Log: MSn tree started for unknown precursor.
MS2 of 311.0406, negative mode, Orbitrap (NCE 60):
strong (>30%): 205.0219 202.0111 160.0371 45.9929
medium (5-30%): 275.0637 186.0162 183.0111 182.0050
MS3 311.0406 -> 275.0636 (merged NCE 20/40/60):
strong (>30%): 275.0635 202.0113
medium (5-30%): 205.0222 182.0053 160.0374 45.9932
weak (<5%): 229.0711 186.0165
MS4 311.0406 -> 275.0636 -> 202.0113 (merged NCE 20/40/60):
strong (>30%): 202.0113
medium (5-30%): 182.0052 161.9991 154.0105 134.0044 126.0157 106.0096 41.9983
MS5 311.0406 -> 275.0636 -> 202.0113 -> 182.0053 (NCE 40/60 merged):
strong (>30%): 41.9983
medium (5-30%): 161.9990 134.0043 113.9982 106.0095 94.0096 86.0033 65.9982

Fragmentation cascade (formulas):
C11H11ClF3N2O3- -(ClH)-> C11H10F3N2O3-
Question: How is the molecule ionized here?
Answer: [M+Cl]-
Question: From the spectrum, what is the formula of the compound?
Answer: C11H11F3N2O3
Question: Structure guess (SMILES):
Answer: CC(C)C(=O)Nc1ccc([N+](=O)[O-])c(C(F)(F)F)c1
Question: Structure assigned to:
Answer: flutamide
